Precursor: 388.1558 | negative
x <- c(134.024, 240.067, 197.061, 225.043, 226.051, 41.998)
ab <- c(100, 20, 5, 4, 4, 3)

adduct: [M-H]-
formula: C24H23NO4
diagnostic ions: 41.998 = cyanate
smiles: CCC(Oc1cccc(NC(=O)c2cccc(OC)c2)c1)C(=O)c1ccccc1
instrument: Orbitrap ID-X
collision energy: NCE 60%
